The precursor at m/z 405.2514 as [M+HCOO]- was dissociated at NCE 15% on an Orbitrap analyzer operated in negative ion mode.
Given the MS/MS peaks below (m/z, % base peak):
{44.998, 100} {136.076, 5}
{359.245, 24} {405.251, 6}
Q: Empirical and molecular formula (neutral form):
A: C20H32N4O2
Q: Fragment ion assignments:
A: 359.245 C20H31N4O2-; 136.076 C8H10NO-
Q: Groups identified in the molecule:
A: methoxy, tertiary amine, urea, benzene ring, piperidine
Q: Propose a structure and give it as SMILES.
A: COCc1cccc(NC(=O)NC2CCN(C3CCN(C)CC3)CC2)c1
